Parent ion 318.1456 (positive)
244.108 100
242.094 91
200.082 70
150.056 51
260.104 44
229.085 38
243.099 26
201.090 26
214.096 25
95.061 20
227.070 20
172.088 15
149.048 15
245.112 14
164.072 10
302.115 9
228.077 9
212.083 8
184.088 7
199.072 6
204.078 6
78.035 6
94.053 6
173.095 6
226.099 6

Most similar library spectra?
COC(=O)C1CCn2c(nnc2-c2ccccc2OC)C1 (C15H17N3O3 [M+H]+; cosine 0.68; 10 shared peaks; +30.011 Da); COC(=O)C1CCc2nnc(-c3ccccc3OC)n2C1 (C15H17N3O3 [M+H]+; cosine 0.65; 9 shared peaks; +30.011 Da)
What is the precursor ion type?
[M+H]+
Which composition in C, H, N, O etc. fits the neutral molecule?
C16H19N3O4
Fragmentation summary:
302.115 C15H16N3O4+, 260.104 C13H14N3O3+, 244.108 C13H14N3O2+, 242.094 C13H12N3O2+, 212.083 C12H10N3O+, 200.082 C11H10N3O+, 184.088 C11H10N3+, 172.088 C10H10N3+
What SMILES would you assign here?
COC(=O)C1CCn2c(nnc2-c2ccc(OC)cc2OC)C1
Instrument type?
Bruker timsTOF Pro 2
Collision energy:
60 eV
Collision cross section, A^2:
173.7
